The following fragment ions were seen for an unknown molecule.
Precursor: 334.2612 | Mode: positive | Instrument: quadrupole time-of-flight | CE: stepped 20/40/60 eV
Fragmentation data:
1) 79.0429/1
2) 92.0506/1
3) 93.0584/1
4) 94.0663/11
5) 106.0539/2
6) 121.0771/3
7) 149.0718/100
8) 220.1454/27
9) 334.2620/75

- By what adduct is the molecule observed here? [M+H]+
- Neutral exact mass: 333.2529
- Which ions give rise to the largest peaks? 220.1454 C12H18N3O+; 149.0718 C8H9N2O+; 94.0663 C6H8N+
- Identify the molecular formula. C18H31N5O
- Rings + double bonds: 6
- What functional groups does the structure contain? amide, tertiary amine, aniline nitrogen, pyridine, piperazine
- SMILES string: CCN1CCN(CC(C)CNC(=O)c2ccc(N(C)C)nc2)CC1
- What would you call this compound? 6-(dimethylamino)-N-{2-[(4-ethylpiperazin-1-yl)methyl]propyl}pyridine-3-carboxamide
